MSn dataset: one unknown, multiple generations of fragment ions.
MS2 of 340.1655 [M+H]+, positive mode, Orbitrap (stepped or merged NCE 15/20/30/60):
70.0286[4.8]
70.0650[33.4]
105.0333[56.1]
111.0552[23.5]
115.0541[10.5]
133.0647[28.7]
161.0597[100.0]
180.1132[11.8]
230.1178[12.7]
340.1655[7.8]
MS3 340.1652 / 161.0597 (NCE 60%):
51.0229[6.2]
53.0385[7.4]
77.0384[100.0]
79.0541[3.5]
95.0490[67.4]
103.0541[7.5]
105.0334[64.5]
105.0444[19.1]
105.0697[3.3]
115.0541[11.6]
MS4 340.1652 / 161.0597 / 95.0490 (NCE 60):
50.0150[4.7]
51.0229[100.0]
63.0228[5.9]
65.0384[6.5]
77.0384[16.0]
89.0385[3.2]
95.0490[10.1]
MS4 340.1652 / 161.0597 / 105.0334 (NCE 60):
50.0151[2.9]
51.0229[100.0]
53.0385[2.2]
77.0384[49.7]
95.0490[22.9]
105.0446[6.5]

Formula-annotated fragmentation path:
C19H22N3O3+, minus C9H13N3O gives C10H9O2+, minus C4H2O gives C6H7O+
C19H22N3O3+, minus C9H13N3O gives C10H9O2+, minus C3H4O gives C7H5O+
So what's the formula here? C19H21N3O3
Proposed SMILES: Cc1nccc(OC2CCN(C(=O)CCC(=O)c3ccccc3)C2)n1
